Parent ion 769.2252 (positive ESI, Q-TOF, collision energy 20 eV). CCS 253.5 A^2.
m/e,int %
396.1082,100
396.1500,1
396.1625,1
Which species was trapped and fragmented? [2M+Na]+
Which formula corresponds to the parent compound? C15H18F3N5OS
